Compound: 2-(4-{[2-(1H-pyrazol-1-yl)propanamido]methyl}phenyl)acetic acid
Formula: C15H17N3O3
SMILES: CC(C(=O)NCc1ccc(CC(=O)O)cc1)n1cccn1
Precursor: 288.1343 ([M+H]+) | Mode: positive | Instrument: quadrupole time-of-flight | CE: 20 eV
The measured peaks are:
Dominant [30-100%] at m/z 149.0603.
Intermediate [5-30%] at m/z 107.0493,140.0825,288.1340.
Minor [0-5%] at m/z 95.0610,243.1130.
Collision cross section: 162.3
